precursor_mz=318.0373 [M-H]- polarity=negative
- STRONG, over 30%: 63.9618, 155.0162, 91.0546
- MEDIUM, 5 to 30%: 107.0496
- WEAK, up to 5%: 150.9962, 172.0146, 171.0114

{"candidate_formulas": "C14H13N3O2S2 (-1.1 ppm), C8H12F3N3O5S (-1.3 ppm), C10H16ClF2NO4S (-3.4 ppm), C22H6FNO (+3.9 ppm); 38 CHNOPSFCl formulas within 5 ppm", "formula": "C14H13N3O2S2", "rdbe": "10", "smiles": "Cc1ccc(S(=O)(=O)Nc2c(C)ccc3nsnc23)cc1", "instrument": "Orbitrap ID-X", "collision_energy": "NCE 60"}
